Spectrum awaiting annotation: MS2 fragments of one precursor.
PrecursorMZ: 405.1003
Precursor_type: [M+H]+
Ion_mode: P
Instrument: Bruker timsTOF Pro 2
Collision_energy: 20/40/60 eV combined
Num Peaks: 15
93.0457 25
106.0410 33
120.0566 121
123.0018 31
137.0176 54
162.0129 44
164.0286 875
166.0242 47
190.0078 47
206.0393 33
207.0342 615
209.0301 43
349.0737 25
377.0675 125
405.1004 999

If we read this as [M+H]+, the neutral should be 405.1003 - 1.0073 = 404.0930 Da.
Taking C19H15F3N4OS from the 224 candidates at 10 ppm (+2.9 ppm error, RDBE 13).
Assign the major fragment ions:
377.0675 C17H12F3N4OS+, loss of ethylene (C2H4)
207.0342 C8H7N4OS+, loss of C11H9F3
190.0078 C8H4N3OS+, loss of C11H12F3N
Which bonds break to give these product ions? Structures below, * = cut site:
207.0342 *NC(=O)c1cnc(-c2ncccn2)s1
190.0078 *C(=O)c1cnc(-c2ncccn2)s1
Formula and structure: C19H15F3N4OS; O=C(NC1(c2cccc(C(F)(F)F)c2)CCC1)c1cnc(-c2ncccn2)s1
